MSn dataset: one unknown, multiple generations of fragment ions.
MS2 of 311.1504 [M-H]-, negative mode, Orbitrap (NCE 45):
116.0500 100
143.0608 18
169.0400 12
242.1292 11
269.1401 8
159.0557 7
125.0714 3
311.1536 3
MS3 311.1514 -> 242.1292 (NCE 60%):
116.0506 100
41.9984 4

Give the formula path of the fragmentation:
C17H19N4O2- -(C3H3NO)-> C14H16N3O-
Formula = C17H20N4O2
Smiles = CC(=O)N1CCC(NC(=O)c2ccccc2-c2cn[nH]c2)CC1
